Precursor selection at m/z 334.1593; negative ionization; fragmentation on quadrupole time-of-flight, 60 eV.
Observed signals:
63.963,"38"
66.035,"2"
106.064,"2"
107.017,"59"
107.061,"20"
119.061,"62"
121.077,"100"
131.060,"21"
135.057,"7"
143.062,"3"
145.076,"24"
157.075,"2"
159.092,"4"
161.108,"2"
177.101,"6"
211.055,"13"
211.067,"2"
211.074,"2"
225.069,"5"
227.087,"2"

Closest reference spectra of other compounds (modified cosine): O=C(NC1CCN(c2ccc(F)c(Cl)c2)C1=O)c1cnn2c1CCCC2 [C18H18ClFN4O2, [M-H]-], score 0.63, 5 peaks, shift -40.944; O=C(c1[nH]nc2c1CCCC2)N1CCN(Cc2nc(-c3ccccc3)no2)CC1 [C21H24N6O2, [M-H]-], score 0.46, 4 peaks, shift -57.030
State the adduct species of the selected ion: [M-H]-
Formulas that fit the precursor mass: C17H25N3O2S (-0.5 ppm), C10H25N9S2 (-2.6 ppm), C12H25F4N3OS (+3.4 ppm), C11H23FN7O2P (+9.2 ppm), C19H23F2NO2 (-9.3 ppm); 36 CHNOPSFCl formulas within 10 ppm
State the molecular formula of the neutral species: C17H25N3O2S
Identify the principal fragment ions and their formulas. 121.077 C7H9N2-; 119.061 C7H7N2-; 107.017 C3H7O2S-
Single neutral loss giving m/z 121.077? C10H15NO2S
Common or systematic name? N-{3-[(3-cyanocyclohexyl)amino]-2-methylphenyl}propane-1-sulfonamide
Structure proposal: CCCS(=O)(=O)Nc1cccc(NC2CCCC(C#N)C2)c1C
